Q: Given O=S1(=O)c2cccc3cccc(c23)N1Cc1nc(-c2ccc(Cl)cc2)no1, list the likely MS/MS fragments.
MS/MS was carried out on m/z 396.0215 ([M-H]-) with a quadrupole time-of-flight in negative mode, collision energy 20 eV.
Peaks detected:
152.0471 | 5%; 152.0520 | 6%; 168.0457 | 100%; 216.0120 | 55%; 216.0182 | 14%; 332.0585 | 3%; 396.0220 | 25%
